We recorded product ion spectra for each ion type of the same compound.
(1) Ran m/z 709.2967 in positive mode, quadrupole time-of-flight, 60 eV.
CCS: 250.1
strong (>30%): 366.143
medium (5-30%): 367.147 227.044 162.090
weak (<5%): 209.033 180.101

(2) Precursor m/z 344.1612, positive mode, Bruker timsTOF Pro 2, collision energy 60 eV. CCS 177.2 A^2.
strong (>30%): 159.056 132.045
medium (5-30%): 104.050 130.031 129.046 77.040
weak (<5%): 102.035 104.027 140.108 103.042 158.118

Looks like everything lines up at 343.1537 from 709.2967 as [2M+Na]+, 343.1539 from 344.1612 as [M+H]+ neutral.
1. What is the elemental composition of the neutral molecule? C18H21N3O4
2. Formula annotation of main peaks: from the [M+H]+ precursor, 159.056 C9H7N2O+; 130.031 C8H4NO+; 129.046 C8H5N2+; 104.050 C7H6N+; 77.040 C6H5+
3. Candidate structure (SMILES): O=C(O)CCC1CCCCN1C(=O)Cn1ncc2ccccc2c1=O
